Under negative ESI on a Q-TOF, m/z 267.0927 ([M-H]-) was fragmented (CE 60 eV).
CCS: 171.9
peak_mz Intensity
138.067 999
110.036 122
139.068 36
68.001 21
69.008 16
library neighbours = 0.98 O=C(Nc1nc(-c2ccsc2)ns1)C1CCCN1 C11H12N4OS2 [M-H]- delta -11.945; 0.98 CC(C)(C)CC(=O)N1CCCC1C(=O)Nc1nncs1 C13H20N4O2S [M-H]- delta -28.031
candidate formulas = C12H22Cl2O2 (+1.1 ppm), C11H16N4O2S (+2.2 ppm), C6H11F3N8O (-3.0 ppm), C6H17ClN8S (+5.4 ppm), C13H14F2N2O2 (-8.8 ppm); 21 CHNOPSFCl formulas within 10 ppm
formula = C11H16N4O2S
smiles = CC(C)C(=O)N1CCCC1C(=O)Nc1nncs1
name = 1-(2-methylpropanoyl)-N-(1,3,4-thiadiazol-2-yl)pyrrolidine-2-carboxamide
